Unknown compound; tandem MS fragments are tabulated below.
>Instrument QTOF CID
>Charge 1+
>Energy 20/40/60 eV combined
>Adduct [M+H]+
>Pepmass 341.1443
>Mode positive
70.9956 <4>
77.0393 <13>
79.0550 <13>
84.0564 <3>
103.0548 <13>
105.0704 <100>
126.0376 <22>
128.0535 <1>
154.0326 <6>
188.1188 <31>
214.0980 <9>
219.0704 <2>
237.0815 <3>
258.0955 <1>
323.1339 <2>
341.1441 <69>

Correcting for [M+H]+, the parent compound comes out at 341.1443 - 1.0073 = 340.1370 Da.
60 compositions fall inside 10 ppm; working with C18H20N4OS (+3.6 ppm; RDBE 11).
The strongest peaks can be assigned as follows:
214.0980 C12H12N3O+, loss of C6H9NS
188.1188 C11H14N3+, loss of C7H7NOS
154.0326 C7H8NOS+, loss of C11H13N3
126.0376 C6H8NS+, loss of C12H13N3O
105.0704 C8H9+, loss of C10H12N4OS
103.0548 C8H7+, loss of C10H14N4OS
84.0564 C3H6N3+, loss of C15H15NOS
79.0550 C6H7+, loss of C12H14N4OS
77.0393 C6H5+, loss of C12H16N4OS; phenyl
Explained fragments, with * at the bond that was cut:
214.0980 *C(=O)Nc1ccnn1CCc1ccccc1
188.1188 *Nc1ccnn1CCc1ccccc1
154.0326 *C(=O)Cc1csc(CC)n1
126.0376 *Cc1csc(CC)n1
Compound: CCc1nc(CC(=O)Nc2ccnn2CCc2ccccc2)cs1; Formula: C18H20N4OS
